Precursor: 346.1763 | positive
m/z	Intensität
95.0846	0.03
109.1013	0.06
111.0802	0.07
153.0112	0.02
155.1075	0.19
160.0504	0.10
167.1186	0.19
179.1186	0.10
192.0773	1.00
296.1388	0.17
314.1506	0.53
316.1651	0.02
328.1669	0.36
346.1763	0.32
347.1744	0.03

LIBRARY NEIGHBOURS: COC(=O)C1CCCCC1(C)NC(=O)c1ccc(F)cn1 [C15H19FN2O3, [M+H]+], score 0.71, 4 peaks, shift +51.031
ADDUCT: [M+H]+
FORMULA: C18H23N3O4
SMILES: CCC1CC(CC(=O)Nc2ccn3ncc(C(=O)OC)c3c2)CCO1
INSTRUMENT: Bruker timsTOF Pro 2
COLLISION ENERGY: 20 eV
CCS: 187.4
